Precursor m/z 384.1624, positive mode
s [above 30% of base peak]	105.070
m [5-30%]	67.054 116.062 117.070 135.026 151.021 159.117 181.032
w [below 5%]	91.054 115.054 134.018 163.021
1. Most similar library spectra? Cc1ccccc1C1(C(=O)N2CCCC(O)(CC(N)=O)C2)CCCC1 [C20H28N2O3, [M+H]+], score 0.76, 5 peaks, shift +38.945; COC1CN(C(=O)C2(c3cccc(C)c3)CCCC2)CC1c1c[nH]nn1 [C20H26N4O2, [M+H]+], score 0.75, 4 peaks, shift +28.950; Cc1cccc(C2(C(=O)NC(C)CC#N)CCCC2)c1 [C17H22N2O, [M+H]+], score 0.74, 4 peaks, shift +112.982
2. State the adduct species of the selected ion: [M+H]+
3. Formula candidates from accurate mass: C22H25NO3S (-1.0 ppm), C16H24F3NO6 (-1.2 ppm), C23H18FN5 (+1.3 ppm), C11H22FN7O7 (-3.5 ppm), C17H20F3N5O2 (-4.7 ppm); 43 CHNOPSFCl formulas within 5 ppm
4. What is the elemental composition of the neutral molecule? C22H25NO3S
5. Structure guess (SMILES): Cc1cccc(C2(NC(=O)C3CCS(=O)(=O)c4ccccc43)CCCC2)c1
6. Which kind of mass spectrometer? Orbitrap ID-X
7. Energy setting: NCE 60%
